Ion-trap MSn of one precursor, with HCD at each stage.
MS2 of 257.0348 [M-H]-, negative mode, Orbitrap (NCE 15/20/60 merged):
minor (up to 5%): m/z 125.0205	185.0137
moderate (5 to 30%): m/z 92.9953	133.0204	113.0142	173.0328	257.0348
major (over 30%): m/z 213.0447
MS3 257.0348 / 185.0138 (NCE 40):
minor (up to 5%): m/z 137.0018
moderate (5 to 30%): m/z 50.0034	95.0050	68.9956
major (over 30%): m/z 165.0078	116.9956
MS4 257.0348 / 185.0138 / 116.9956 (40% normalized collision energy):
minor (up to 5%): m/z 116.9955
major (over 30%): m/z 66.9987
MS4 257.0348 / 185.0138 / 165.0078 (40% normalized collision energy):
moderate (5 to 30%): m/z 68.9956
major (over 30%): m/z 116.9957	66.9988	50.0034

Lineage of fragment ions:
C8H6F5N2O2-, minus C3H4O2 gives C5H2F5N2-, minus FH gives C5HF4N2-
Give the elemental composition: C8H7F5N2O2. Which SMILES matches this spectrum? CCn1nc(C(F)(F)F)c(C(=O)O)c1C(F)F. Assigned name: 5-(difluoromethyl)-1-ethyl-3-(trifluoromethyl)-1H-pyrazole-4-carboxylic acid.
